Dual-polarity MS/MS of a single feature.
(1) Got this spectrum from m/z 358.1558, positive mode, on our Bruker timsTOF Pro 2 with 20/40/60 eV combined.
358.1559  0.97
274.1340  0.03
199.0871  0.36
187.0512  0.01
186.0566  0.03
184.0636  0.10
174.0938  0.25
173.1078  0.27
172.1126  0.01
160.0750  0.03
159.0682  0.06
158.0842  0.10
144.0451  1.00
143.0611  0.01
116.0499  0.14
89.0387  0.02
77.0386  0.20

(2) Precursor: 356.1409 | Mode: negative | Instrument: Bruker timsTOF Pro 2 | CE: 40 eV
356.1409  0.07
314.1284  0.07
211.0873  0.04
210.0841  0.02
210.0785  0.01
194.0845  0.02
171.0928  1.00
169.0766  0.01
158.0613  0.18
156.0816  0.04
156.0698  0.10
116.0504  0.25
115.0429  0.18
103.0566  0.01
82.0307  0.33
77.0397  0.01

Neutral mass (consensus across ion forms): 357.1485 from 358.1558 as [M+H]+; 357.1482 from 356.1409 as [M-H]-
1. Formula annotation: C22H19N3O2
2. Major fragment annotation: from the [M+H]+ precursor, 199.0871 C12H11N2O+, 173.1078 C11H13N2+, 144.0451 C9H6NO+, 116.0499 C8H6N+, 77.0386 C6H5+
3. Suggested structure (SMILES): CCc1cc(NC(=O)c2c(-c3ccccc3)noc2C)c2ccccc2n1
4. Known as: N-(2-ethylquinolin-4-yl)-5-methyl-3-phenyl-1,2-oxazole-4-carboxamide
